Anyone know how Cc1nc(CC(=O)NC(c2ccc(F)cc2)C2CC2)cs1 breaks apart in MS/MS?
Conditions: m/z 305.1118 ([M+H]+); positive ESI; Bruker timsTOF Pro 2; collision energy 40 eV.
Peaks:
mz:83.0297; relInt:20 / mz:109.0446; relInt:38 / mz:128.0635; relInt:9 / mz:146.0211; relInt:3 / mz:149.0760; relInt:100.
Ion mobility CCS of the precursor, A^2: 254.9
